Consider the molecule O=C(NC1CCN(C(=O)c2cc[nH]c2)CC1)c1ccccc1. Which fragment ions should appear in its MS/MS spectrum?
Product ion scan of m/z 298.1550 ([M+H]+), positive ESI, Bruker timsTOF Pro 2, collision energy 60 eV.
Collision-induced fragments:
(105.034,22%) "C7H5O+"|(94.029,100%) "C5H4NO+"|(84.082,4%) "C5H10N+"|(77.039,19%) "C6H5+"
